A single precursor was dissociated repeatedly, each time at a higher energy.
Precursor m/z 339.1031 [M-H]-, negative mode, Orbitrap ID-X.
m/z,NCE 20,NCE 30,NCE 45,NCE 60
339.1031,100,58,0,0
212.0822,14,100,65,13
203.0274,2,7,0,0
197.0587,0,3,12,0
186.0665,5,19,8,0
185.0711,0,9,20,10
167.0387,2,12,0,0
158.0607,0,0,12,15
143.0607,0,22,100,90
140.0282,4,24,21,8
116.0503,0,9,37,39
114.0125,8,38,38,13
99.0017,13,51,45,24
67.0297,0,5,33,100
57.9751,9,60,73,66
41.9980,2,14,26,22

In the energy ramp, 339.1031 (C16H15N6OS-) starts as the base peak and 67.0297 (C3H3N2-) ends as it.
1. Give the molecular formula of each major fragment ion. 212.0822 C12H10N3O-, 186.0665 C10H8N3O-, 185.0711 C11H9N2O-, 167.0387 C6H7N4S-, 158.0607 C10H8NO-, 143.0607 C9H7N2-, 140.0282 C5H6N3S-, 116.0503 C8H6N-
2. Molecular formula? C16H16N6OS
3. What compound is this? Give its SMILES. Cc1nnc(N2CC(NC(=O)c3cccc(-n4cccn4)c3)C2)s1
